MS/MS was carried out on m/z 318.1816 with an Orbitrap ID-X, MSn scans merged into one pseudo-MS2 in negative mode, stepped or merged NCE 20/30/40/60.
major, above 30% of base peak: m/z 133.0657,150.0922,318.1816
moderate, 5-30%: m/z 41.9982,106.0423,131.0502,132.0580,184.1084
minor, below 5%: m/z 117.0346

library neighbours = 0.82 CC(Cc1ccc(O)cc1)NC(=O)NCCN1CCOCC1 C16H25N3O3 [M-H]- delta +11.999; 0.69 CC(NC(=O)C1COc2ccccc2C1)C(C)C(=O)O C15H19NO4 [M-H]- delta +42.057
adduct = [M-H]-
formula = C17H25N3O3
fragments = 184.1084 C8H14N3O2-, 150.0922 C9H12NO-, 133.0657 C9H9O-, 132.0580 C9H8O-, 131.0502 C9H7O-, 117.0346 C8H5O-, 106.0423 C7H6O-, 41.9982 CNO-
smiles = CC(=O)N1CCC(NC(=O)NC(C)Cc2ccc(O)cc2)CC1
name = 1-(1-acetylpiperidin-4-yl)-3-[1-(4-hydroxyphenyl)propan-2-yl]urea
